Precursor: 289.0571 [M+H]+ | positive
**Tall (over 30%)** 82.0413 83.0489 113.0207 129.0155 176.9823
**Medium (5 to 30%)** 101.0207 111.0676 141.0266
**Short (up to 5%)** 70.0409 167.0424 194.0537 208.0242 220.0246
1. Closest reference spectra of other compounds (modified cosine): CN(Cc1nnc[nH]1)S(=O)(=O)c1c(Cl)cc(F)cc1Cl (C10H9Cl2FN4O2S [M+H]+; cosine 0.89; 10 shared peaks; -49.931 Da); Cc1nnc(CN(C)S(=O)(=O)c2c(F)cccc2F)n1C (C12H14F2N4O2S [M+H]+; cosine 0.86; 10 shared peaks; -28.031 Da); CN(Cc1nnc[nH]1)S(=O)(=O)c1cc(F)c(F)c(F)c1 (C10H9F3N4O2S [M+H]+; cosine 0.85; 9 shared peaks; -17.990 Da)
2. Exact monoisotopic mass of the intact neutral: 288.0493
3. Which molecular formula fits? C10H10F2N4O2S
4. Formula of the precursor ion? C10H11F2N4O2S+
5. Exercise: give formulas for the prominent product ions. 176.9823 C6H3F2O2S+; 113.0207 C6H3F2+
6. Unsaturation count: 7
7. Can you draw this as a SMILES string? Fc1cc(F)ccc1S(=O)(=O)N(C)Cc1nnc[nH]1
8. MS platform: Bruker timsTOF Pro 2
9. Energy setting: 40 eV
10. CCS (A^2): 160.2
